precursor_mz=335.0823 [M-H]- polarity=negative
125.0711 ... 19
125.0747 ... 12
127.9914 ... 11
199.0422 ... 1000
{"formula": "C14H16N4O4S", "groups": "nitro; thioether; benzene ring", "smiles": "O=c1[nH]nc(SCc2ccc([N+](=O)[O-])cc2)n1CC1CCCO1", "name": "3-{[(4-nitrophenyl)methyl]sulfanyl}-4-[(oxolan-2-yl)methyl]-4,5-dihydro-1H-1,2,4-triazol-5-one", "instrument": "Bruker timsTOF Pro 2", "collision_energy": "40 eV", "ccs": "178.7"}
